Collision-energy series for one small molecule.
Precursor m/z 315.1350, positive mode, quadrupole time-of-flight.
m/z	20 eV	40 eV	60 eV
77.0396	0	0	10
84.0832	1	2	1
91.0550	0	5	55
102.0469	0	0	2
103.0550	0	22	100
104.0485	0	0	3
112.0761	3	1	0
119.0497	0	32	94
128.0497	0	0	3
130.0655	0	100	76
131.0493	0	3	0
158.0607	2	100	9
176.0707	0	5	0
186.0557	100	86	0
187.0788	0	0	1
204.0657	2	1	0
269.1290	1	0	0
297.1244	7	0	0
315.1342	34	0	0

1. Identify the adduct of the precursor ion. [M+H]+
2. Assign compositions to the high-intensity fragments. 186.0557 C11H8NO2+; 158.0607 C10H8NO+; 130.0655 C9H8N+; 91.0550 C7H7+
3. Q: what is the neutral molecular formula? C17H18N2O4
4. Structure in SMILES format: Cc1ccc(-c2ocnc2C(=O)N2CCCC(C(=O)O)C2)cc1
5. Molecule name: 1-[5-(4-methylphenyl)-1,3-oxazole-4-carbonyl]piperidine-3-carboxylic acid
